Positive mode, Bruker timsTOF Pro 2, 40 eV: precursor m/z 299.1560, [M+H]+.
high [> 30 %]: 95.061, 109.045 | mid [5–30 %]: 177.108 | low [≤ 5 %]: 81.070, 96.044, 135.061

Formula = C18H19FN2O
Smiles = O=C(Nc1ccncc1)C1(c2ccc(F)cc2)CCCCC1
Name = 1-(4-fluorophenyl)-N-(pyridin-4-yl)cyclohexane-1-carboxamide
